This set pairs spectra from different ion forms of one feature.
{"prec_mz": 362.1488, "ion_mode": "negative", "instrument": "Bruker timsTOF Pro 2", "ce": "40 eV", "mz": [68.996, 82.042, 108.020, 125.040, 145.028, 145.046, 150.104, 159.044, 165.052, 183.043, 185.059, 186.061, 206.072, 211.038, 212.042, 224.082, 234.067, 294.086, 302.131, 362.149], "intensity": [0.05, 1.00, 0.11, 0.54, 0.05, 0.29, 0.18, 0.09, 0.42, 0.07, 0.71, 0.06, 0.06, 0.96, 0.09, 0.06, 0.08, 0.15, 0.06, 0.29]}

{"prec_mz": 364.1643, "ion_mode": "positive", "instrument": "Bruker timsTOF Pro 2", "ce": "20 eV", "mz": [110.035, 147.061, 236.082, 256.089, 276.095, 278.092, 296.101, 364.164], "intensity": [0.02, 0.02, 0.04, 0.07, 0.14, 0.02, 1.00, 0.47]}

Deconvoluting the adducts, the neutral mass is 363.1561 from 362.1488 as [M-H]-, 363.1570 from 364.1643 as [M+H]+.
What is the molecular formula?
C19H20F3N3O
Peak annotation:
from the [M+H]+ precursor, 296.101 C14H13F3N3O+, 276.095 C14H12F2N3O+, 256.089 C14H11FN3O+, 236.082 C14H10N3O+
Top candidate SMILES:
O=C(Nc1ccnn1C1CCCC1)C1CC1c1ccccc1C(F)(F)F
